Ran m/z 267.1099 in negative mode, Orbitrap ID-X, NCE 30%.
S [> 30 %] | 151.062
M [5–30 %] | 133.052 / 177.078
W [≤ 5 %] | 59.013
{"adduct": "[M-H]-", "formula": "C11H16N4O4", "precursor_ion": "C11H15N4O4-", "class": "Imidazodiazepines", "name": "pentostatin", "smiles": "OCC1OC(n2cnc3c2NC=NCC3O)CC1O", "main_family": "Streptomycetaceae"}
